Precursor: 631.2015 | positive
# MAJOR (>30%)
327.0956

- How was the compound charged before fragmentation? [2M+Na]+
- Based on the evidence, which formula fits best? C15H16N2O5
- Identify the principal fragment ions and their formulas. 327.0956 C15H16N2NaO5+
- Instrument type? Bruker timsTOF Pro 2
- CE: stepped 20/40/60 eV
- CCS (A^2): 238.8
